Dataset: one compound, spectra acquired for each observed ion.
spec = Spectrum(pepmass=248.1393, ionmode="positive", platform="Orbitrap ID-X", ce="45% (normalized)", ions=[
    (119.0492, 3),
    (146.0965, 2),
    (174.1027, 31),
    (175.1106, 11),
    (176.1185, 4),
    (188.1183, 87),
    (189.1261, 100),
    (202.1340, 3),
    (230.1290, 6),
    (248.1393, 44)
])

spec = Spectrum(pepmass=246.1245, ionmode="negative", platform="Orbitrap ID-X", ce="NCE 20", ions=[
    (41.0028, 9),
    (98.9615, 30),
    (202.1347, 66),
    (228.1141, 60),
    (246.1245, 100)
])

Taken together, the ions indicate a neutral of 247.1320 from 248.1393 as [M+H]+; 247.1318 from 246.1245 as [M-H]-.
Question: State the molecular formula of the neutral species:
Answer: C13H17N3O2
Question: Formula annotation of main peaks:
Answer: from the [M-H]- precursor, 228.1141 C13H14N3O-, 202.1347 C12H16N3-, 41.0028 C2HO-
Question: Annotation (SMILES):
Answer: Cc1nc2c(c(C)nn2C)c(C)c1CCC(=O)O
Question: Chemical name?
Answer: 3-{tetramethyl-1H-pyrazolo[3,4-b]pyridin-5-yl}propanoic acid
